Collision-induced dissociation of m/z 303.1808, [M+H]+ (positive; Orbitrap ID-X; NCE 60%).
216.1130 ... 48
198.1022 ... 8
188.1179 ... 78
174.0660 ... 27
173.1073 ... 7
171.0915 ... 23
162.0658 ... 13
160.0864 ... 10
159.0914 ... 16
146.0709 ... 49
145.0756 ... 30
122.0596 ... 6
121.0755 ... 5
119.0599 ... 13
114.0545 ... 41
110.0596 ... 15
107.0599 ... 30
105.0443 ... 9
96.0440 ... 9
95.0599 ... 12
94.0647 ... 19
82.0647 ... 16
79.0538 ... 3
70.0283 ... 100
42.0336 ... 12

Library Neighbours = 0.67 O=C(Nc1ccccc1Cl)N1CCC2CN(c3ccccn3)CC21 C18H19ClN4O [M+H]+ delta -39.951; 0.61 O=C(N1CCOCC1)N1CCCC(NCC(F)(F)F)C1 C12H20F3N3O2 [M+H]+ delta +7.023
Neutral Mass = 302.1743
Formula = C16H22N4O2
Fragments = 188.1179 C11H14N3+, 146.0709 C8H8N3+, 70.0283 C3H4NO+
Rdbe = 8
Groups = urea; pyridine; morpholine; pyrrolidine
Smiles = O=C(N1CCOCC1)N1CCC2CN(c3ccccn3)CC21
